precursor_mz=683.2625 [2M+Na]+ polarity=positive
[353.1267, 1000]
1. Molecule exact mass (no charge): 330.1368
2. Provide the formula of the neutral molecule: C21H18N2O2
3. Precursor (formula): C42H36N4NaO4+
4. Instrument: Bruker timsTOF Pro 2
5. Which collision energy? 20/40/60 eV combined
6. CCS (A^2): 244.1
